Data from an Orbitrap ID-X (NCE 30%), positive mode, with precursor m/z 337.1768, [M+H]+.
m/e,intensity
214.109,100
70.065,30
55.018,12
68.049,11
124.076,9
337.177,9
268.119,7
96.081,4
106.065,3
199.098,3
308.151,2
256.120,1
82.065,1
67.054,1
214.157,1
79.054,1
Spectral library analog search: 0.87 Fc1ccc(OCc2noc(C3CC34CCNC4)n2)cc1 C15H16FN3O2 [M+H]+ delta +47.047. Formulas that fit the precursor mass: C18H20N6O (-1.0 ppm), C16H30FO2PS (+2.1 ppm), C13H20F4N6 (+2.9 ppm); 19 CHNOPSFCl formulas within 5 ppm. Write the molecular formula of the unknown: C18H20N6O. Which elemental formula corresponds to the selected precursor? C18H21N6O+. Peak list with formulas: 268.119 C14H14N5O+; 214.109 C11H12N5+; 199.098 C11H11N4+; 96.081 C6H10N+; 70.065 C4H8N+; 68.049 C4H6N+. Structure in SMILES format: Cc1cc(C)n(-c2ccc(-c3noc(C4CC45CCNC5)n3)cn2)n1.
